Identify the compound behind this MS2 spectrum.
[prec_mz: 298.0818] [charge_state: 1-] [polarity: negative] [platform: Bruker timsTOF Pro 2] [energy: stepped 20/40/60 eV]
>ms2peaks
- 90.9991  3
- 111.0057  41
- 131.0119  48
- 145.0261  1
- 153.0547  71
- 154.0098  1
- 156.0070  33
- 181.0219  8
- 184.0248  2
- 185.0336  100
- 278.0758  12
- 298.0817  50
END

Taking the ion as [M-H]-, the neutral mass is 298.0818 + 1.0073 = 299.0891 Da.
Formula: C13H12F3N3O2, +3.1 ppm, RDBE 8 (one of 39 candidates at 10 ppm).
Major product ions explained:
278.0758 C13H10F2N3O2-, loss of hydrogen fluoride (FH)
131.0119 C6H2F3-, loss of C7H9N3O2
111.0057 C6HF2-, loss of C7H10FN3O2
Fragment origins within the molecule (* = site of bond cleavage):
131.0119 *c1cc(F)c(F)c(F)c1
This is 5-(oxolan-2-yl)-N-[(3,4,5-trifluorophenyl)methyl]-1,3,4-oxadiazol-2-amine (C13H12F3N3O2): Fc1cc(CNc2nnc(C3CCCO3)o2)cc(F)c1F
